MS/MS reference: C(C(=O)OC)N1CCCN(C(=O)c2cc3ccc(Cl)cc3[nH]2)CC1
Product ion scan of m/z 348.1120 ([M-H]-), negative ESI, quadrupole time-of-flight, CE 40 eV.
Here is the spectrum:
{"peaks": [[149.0028, 4], [150.0118, 100], [164.0280, 13], [176.0250, 4], [193.0164, 5], [219.0328, 12], [288.0922, 65]]}
